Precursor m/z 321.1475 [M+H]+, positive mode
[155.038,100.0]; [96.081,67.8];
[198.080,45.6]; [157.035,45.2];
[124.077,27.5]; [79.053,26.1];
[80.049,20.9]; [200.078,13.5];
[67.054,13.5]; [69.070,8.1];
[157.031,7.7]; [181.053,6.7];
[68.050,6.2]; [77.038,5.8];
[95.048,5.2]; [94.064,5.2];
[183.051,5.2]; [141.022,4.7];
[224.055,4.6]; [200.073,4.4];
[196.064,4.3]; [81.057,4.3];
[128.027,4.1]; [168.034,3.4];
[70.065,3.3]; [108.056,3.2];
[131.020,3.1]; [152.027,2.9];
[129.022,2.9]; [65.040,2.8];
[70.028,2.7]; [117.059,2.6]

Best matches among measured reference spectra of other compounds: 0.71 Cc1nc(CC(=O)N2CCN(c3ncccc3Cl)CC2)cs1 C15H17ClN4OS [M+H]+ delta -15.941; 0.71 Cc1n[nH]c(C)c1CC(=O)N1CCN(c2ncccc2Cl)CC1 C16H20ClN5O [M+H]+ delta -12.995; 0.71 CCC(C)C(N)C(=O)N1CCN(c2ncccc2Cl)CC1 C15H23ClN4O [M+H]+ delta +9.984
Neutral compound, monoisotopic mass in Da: 320.1404
Neutral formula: C16H21ClN4O
Which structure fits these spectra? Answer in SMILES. O=C(C1CC2CNCC21)N1CCN(c2ncccc2Cl)CC1
Instrument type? Bruker timsTOF Pro 2
Energy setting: 40 eV
Collision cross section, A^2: 183.7
